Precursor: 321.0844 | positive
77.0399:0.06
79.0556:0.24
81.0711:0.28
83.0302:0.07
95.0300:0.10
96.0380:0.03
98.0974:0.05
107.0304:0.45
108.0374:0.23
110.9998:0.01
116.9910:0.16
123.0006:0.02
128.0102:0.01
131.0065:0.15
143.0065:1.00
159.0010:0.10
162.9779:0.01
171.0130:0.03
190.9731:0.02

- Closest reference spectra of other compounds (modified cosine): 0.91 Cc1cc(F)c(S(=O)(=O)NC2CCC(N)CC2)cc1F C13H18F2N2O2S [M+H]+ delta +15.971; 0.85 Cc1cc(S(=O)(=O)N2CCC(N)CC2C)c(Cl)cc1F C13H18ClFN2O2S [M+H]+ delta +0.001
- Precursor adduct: [M+H]+
- Which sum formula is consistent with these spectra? C13H18ClFN2O2S
- Assign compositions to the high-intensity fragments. 143.0065 C7H5ClF+, 131.0065 C6H5ClF+, 108.0374 C7H5F+, 107.0304 C7H4F+, 98.0974 C6H12N+, 95.0300 C6H4F+, 81.0711 C6H9+
- SMILES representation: Cc1cc(S(=O)(=O)NC2CCCCC2N)c(Cl)cc1F
- Instrument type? Bruker timsTOF Pro 2
- Which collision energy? 60 eV
- Collision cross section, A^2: 171.8
